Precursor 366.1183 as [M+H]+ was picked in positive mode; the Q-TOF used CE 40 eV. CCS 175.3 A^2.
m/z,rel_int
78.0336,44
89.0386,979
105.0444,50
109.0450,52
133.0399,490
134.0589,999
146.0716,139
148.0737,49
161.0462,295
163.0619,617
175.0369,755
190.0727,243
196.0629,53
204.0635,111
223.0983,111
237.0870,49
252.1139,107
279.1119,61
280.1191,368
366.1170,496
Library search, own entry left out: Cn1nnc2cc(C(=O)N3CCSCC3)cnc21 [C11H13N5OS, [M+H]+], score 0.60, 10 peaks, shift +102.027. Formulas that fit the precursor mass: C17H19NO8 (-0.1 ppm), C16H14F3N5O2 (+2.9 ppm), C10H25ClFN5O2S2 (-3.3 ppm), C10H19ClF3N5O4 (+8.9 ppm); 102 CHNOPSFCl formulas within 10 ppm. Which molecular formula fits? C16H14F3N5O2. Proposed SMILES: C(c1ccc(OC(F)(F)F)cc1)N(C)C(=O)c1cnc2c(c1)nnn2C.
